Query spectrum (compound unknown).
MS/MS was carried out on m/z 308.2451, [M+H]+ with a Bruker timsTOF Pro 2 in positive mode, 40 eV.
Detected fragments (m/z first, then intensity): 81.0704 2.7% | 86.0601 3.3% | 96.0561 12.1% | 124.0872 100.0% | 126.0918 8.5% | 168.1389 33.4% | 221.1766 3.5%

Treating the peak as [M+H]+ leaves a neutral of 308.2451 - 1.0073 = 307.2378 Da.
10 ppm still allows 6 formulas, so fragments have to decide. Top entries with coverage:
C13H30FN5O2 -1.7 ppm, 2%
C16H29N5O +2.0 ppm, 100%
C14H34N3O2P -3.4 ppm, 4%
C15H34ClN3O -4.0 ppm, 2%
C15H33NO5 +6.3 ppm, 2%
Top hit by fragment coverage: C16H29N5O [+2.0 ppm, RDBE 5]
Reading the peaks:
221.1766 C12H21N4+, loss of morpholine (C4H9NO)
168.1389 C10H18NO+, loss of C6H12N4
126.0918 C7H12NO+, loss of C9H18N4
124.0872 C6H10N3+, loss of C10H20N2O
96.0561 C4H6N3+, loss of C12H24N2O
Parts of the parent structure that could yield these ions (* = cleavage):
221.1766 *C1CCCCC1NCc1nn(CC)nc1C
168.1389 *C1CCCCC1N1CCOCC1
126.0918 *CCC(*)N1CCOCC1
124.0872 *Cc1nn(CC)nc1C
Final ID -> CCn1nc(C)c(CNC2CCCCC2N2CCOCC2)n1 | C16H29N5O
